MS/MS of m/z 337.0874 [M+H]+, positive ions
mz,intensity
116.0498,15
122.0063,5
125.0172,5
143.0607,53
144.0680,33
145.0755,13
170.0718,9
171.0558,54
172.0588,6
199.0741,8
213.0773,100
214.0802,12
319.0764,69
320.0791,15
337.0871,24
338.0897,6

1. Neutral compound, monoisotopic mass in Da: 336.0793
2. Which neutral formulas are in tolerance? C20H13FO4 (+1.0 ppm), C16H12N6OS (+2.4 ppm), C10H19F3N2O3S2 (+3.6 ppm); 103 CHNOPSFCl formulas within 10 ppm
3. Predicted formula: C16H12N6OS
4. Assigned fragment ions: 319.0764 C16H11N6S+; 171.0558 C10H7N2O+; 145.0755 C9H9N2+; 144.0680 C9H8N2+; 143.0607 C9H7N2+
5. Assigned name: 3-(1H-imidazol-1-yl)-N-[5-(thiophen-2-yl)-4H-1,2,4-triazol-3-yl]benzamide
6. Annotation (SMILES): O=C(Nc1nnc(-c2cccs2)[nH]1)c1cccc(-n2ccnc2)c1
7. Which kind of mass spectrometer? Bruker timsTOF Pro 2
8. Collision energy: 40 eV
9. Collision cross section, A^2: 189.4
